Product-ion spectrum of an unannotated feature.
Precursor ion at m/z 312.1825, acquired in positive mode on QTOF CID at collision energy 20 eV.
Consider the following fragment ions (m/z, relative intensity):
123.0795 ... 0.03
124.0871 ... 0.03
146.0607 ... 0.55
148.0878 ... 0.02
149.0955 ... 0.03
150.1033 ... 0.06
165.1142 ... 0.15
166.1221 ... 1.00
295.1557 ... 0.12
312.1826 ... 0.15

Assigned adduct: [M+H]+. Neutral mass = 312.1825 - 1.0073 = 311.1752 Da.
Q: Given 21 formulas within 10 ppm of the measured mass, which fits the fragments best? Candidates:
C9H23ClFN9 +1.0 ppm, 87%
C14H22FN5O2 -1.7 ppm, 100%
C17H21N5O +2.0 ppm, 100%
C15H26N3O2P -3.3 ppm, 100%
C14H25N5OS -8.9 ppm, 100%
Parsimony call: C17H21N5O (+2.0 ppm, RDBE 10) beats C14H22FN5O2, which covers the fragments equally but needs more heteroatom kinds.
Diagnostic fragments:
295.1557 C17H19N4O+, loss of ammonia (H3N)
165.1142 C8H13N4+, loss of C9H9NO
150.1033 C8H12N3+, loss of C9H10N2O
146.0607 C9H8NO+, loss of C8H14N4
124.0871 C6H10N3+, loss of C11H12N2O
Final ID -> c1(CNC2CCN(c3cnn(C)c3)C2)ccc(OC)c(C#N)c1 | C17H21N5O
